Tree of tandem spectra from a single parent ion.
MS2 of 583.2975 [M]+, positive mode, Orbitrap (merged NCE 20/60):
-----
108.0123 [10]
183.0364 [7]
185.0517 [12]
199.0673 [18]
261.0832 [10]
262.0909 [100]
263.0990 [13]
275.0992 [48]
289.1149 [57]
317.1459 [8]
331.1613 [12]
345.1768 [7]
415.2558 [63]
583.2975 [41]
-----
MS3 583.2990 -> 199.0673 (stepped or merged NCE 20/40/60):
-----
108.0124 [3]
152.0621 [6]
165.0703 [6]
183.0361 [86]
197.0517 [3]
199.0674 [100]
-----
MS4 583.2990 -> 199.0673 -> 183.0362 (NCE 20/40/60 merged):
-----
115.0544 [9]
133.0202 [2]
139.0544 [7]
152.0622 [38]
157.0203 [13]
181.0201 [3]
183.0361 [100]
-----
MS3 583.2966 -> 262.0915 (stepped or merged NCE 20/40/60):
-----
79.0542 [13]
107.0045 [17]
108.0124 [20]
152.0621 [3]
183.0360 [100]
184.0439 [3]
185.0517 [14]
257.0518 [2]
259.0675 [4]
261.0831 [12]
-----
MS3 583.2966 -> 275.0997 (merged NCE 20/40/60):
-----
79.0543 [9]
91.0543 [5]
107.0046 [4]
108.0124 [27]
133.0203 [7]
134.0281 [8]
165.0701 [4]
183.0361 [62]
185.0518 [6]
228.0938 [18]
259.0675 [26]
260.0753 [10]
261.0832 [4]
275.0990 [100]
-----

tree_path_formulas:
C37H44O4P+ -(C24H32O4)-> C13H12P+ -(CH4)-> C12H8P+
C37H44O4P+ -(C19H29O4)-> C18H15P+
C37H44O4P+ -(C18H28O4)-> C19H16P+
Assigned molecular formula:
C37H44O4P+
Molecular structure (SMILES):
COc1cc(C(=O)OCCCCCCCCCCC[P+](c2ccccc2)(c2ccccc2)c2ccccc2)ccc1O
